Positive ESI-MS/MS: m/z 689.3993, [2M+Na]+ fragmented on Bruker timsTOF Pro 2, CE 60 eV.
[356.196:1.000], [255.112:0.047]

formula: C18H27N3O3
groups: methoxy, aniline nitrogen, urea, benzene ring, morpholine, pyrrolidine
smiles: COc1cccc(N2CCC(CNC(=O)N3CCOC(C)C3)C2)c1
name: N-{[1-(3-methoxyphenyl)pyrrolidin-3-yl]methyl}-2-methylmorpholine-4-carboxamide
